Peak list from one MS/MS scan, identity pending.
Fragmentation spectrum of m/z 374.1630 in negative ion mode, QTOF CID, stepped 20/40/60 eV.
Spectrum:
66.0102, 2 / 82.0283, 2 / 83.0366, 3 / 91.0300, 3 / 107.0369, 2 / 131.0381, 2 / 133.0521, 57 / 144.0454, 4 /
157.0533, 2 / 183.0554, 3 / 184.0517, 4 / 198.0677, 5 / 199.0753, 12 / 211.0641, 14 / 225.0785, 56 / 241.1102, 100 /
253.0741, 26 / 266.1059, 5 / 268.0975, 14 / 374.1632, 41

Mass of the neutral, [M-H]- basis: 374.1630 + 1.0073 = 375.1703 Da
Elemental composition C21H21N5O2 (+2.0 ppm, RDBE 14), picked from 70 formulas within 10 ppm.
Consistent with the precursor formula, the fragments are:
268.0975 C14H12N4O2-, loss of C7H8N
266.1059 C14H12N5O-, loss of C7H8O
253.0741 C13H9N4O2-, loss of C8H11N
241.1102 C13H13N4O-, loss of C8H7NO
225.0785 C12H9N4O-, loss of C9H11NO
184.0517 C10H6N3O-, loss of C11H14N2O
133.0521 C6H5N4-, loss of C15H15NO2
Formula C21H21N5O2 - structure COc1ccc(C2C(C(=O)Nc3ccccc3C)=C(C)Nc3ncnn32)cc1.
